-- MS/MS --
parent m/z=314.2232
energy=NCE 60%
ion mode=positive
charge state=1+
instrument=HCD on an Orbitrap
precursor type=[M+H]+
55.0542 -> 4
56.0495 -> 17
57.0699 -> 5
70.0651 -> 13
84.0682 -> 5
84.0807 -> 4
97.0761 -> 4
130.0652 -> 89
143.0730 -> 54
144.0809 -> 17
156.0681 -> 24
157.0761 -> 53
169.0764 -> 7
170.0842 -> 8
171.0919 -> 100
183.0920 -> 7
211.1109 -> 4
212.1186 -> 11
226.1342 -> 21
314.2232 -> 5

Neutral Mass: 313.2154
Formula: C19H27N3O
Precursor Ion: C19H28N3O+
Smiles: CC(C)(C)C(O)CN1CCN(c2ccnc3ccccc23)CC1
Name: 3,3-dimethyl-1-[4-(quinolin-4-yl)piperazin-1-yl]butan-2-ol
